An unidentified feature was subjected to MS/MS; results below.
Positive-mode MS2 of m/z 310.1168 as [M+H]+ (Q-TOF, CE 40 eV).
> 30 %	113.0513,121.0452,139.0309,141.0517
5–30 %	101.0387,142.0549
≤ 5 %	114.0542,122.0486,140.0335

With [M+H]+ as the ion type, we get M = 310.1168 - 1.0073 = 309.1095.
My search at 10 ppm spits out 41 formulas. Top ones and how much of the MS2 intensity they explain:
C10H12FN9O2 -0.9 ppm, 100%
C15H14F3N3O +2.0 ppm, 100%
C11H16N7O2P -2.5 ppm, 100%
C15H17F2N3S -5.2 ppm, 97%
C14H16FN3O4 -9.6 ppm, 100%
C10H12FN9O2 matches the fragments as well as C15H14F3N3O; still, the formula is C15H14F3N3O (+2.0 ppm, RDBE 9).
Working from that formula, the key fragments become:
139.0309 C6H4FN2O+, loss of C9H11F2N
121.0452 C8H6F+, loss of C7H9F2N3O
113.0513 C5H6FN2+, loss of C10H9F2NO
101.0387 C8H5+, loss of C7H10F3N3O
Hence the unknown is CC(c1cc(F)ccc1F)N(C)C(=O)Nc1ccncc1F, corresponding to C15H14F3N3O.
